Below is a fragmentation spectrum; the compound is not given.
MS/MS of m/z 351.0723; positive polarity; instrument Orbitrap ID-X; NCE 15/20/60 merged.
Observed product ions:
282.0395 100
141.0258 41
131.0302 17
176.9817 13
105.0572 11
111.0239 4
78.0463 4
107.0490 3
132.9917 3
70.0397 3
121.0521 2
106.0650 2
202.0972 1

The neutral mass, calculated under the [M+H]+ assumption, is 351.0723 - 1.0073 = 350.0650 Da.
Taking C15H12F2N4O2S from the 64 candidates at 5 ppm (+0.3 ppm error, RDBE 11).
What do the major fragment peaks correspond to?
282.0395 C13H10F2NO2S+, loss of C2H3N3
176.9817 C6H3F2O2S+, loss of C9H10N4
The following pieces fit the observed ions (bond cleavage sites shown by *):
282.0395 *Cc1ccc(NS(=O)(=O)c2cc(F)cc(F)c2)cc1
176.9817 *S(=O)(=O)c1cc(F)cc(F)c1
Pretty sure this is 3,5-DIFLUORO-N-{4-[(1H-1,2,4-TRIAZOL-1-YL)METHYL]PHENYL}BENZENE-1-SULFONAMIDE, C15H12F2N4O2S, SMILES c1c(F)cc(F)cc1S(=O)(=O)Nc1ccc(Cn2cncn2)cc1.
